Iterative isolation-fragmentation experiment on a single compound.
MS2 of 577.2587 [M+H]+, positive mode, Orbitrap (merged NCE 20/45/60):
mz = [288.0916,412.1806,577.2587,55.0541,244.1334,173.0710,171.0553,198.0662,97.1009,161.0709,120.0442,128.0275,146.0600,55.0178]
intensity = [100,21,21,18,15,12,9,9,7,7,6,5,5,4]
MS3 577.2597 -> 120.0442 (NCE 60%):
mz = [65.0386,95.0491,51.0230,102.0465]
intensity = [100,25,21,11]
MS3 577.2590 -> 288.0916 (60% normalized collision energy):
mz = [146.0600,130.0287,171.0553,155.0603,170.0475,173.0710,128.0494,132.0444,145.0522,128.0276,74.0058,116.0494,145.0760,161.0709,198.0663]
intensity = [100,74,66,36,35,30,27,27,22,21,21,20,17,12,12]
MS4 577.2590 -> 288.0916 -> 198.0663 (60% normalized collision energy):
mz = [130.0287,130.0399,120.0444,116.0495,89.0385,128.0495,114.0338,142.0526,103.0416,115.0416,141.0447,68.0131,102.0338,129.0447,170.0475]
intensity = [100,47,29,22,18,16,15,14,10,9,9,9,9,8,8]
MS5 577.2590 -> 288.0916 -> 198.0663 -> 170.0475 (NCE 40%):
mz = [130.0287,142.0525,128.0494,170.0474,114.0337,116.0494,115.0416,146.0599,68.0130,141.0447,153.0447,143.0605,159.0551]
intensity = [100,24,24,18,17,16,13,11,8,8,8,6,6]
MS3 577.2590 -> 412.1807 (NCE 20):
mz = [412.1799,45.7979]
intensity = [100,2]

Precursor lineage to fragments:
C30H37N6O4S+ -(C23H31N5O3S)-> C7H6NO+
C30H37N6O4S+ -(C17H23NO3)-> C13H14N5OS+
formula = C30H36N6O4S
name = IL-15-IN-1
smiles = CCOC(=O)c1cccc(NC(=O)CCCCCCCSc2nnc(Cc3nn(C)c(=O)c4ccccc34)n2C)c1
